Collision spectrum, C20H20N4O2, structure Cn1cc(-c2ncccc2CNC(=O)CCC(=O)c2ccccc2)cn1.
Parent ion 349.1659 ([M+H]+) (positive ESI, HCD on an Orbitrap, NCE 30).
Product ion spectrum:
major (30-100%)	161.0597 [C10H9O2+] 172.0870 [C10H10N3+] 189.1135 [C10H13N4+] 349.1658 [C20H21N4O2+]
moderate (5-30%)	160.0869 [C9H10N3+] 190.0976
minor (0-5%)	131.0604 [C8H7N2+] 133.0649 [C9H9O+]
